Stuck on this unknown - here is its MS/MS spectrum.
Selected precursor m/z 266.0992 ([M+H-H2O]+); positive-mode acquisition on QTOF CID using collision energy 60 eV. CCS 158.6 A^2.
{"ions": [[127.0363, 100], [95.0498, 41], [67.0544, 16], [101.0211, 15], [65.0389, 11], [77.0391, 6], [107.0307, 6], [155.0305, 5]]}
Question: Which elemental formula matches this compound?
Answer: C14H15F2NO3
Question: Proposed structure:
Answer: O=C(NC1CCCC1C(=O)O)c1ccc(C(F)F)cc1
